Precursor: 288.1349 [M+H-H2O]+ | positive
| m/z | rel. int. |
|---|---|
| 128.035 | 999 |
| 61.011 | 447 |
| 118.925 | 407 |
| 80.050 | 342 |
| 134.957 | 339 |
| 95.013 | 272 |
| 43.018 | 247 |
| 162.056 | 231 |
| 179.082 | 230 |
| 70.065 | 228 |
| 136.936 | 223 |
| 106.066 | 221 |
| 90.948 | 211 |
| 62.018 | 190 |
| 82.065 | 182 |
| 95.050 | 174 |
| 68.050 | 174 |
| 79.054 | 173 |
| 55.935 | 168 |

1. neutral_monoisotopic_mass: 305.1376
2. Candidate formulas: C15H25ClFNS (+0.5 ppm), C15H19N3O4 (+2.1 ppm), C13H21F2N3OS (+2.8 ppm), C13H24NO5P (-3.3 ppm), C13H24FN3S2 (-4.5 ppm); 15 CHNOPSFCl formulas within 5 ppm
3. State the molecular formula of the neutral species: C15H19N3O4
4. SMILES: Cc1cc(C(=O)N2CCN(CC(O)c3ccco3)CC2)no1
5. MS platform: Orbitrap ID-X
6. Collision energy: 60% (normalized)
